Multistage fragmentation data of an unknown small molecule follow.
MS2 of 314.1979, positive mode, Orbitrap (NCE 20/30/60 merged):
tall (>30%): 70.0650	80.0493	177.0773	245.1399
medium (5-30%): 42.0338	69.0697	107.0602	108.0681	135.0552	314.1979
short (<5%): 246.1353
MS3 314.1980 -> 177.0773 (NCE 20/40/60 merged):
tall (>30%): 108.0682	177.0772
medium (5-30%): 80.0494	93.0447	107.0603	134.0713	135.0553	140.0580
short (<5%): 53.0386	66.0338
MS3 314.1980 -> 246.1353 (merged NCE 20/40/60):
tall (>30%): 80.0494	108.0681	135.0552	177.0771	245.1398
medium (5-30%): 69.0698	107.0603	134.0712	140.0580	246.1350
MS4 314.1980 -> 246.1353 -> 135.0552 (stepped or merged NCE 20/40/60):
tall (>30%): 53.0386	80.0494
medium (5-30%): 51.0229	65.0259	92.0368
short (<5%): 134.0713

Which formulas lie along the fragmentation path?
C17H24N5O+ -(C9H15N)-> C8H9N4O+
C17H24N5O+ -(C5H8)-> C12H16N5O+
- Which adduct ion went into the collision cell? [M+H]+
- Proposed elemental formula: C17H23N5O
- Annotation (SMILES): CN(c1cc(-c2nc(C3(N)CCC3)no2)ccn1)C1CCCC1
